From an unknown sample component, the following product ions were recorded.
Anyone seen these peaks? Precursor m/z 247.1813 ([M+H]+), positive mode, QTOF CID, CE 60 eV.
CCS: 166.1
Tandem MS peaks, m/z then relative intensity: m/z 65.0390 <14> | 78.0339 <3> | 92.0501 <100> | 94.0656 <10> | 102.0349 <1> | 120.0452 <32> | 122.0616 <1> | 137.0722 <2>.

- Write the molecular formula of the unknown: C15H22N2O
- Which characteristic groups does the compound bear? amide; pyridine
- Resolved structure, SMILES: Cc1ncccc1C(=O)NC1CCCCC1(C)C
